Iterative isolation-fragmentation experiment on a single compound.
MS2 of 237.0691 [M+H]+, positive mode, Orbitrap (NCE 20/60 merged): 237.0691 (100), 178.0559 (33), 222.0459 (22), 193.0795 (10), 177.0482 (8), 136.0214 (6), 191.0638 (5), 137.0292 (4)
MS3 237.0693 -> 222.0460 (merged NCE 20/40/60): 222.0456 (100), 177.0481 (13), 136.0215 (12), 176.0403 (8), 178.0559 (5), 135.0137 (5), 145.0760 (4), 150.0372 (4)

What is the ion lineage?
C11H13N2O2S+ -(CH3)-> C10H10N2O2S+
- From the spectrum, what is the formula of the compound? C11H12N2O2S
- Connectivity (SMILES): c1(C)nc(CC)nc2sc(C(=O)O)c(C)c12
